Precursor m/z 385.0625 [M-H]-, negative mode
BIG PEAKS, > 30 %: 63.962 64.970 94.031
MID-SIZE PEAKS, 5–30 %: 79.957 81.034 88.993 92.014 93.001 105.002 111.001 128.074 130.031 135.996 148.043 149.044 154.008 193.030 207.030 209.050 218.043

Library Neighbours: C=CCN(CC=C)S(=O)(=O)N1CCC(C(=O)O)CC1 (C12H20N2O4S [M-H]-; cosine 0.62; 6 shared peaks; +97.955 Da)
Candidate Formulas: C16H19ClN2O5S (-1.4 ppm), C9H21F2N2O8PS (-6.9 ppm), C10H16F6N4OS2 (+7.3 ppm), C13H7F5N8O (+9.0 ppm); 200 CHNOPSFCl formulas within 10 ppm
Formula: C16H19ClN2O5S
Smiles: O=C(O)C1CCCN(S(=O)(=O)C2CN(C(=O)c3cccc(Cl)c3)C2)C1
Name: 1-{[1-(3-chlorobenzoyl)azetidin-3-yl]sulfonyl}piperidine-3-carboxylic acid
Instrument: Bruker timsTOF Pro 2
Collision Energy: 60 eV
Ccs: 186.7
